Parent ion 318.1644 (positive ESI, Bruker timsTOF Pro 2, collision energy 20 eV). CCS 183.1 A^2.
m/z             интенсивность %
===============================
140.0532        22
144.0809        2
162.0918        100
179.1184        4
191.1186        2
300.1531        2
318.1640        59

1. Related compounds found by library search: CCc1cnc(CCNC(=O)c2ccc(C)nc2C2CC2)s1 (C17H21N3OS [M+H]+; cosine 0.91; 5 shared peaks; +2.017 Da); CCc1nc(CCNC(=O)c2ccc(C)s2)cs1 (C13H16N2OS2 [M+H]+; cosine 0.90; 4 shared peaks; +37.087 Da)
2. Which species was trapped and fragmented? [M+H]+
3. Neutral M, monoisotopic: 317.1562
4. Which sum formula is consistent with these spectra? C17H23N3OS
5. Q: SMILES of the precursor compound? CCc1cnc(CCNC(=O)c2ccc(C)nc2C(C)C)s1
